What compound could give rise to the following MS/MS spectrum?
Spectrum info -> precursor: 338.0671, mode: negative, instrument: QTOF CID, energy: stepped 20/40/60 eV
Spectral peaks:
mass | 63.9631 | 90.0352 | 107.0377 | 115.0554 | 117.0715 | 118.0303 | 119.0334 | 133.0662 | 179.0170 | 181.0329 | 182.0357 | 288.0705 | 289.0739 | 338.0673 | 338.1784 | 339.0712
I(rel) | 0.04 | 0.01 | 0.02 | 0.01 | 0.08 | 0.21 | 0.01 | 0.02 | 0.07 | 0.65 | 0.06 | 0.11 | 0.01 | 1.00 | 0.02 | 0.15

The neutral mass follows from [M-H]- as 338.0671 + 1.0073 = 339.0744 Da.
Accurate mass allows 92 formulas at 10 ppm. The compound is C16H15F2NO3S (+0.9 ppm, 9 rings plus double bonds).
Fragment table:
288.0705 C15H14NO3S-, loss of CF2
181.0329 C9H9O2S-, loss of C7H5F2NO
179.0170 C9H7O2S-, loss of C7H7F2NO
118.0303 C7H4NO-, loss of C9H10F2O2S
117.0715 C9H9-, loss of C7H5F2NO3S
63.9631 O2S-, loss of C16H14F2NO
The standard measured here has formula C16H15F2NO3S and structure c1c(S(=O)(=O)Nc2ccccc2OC(F)F)ccc2c1CCC2.
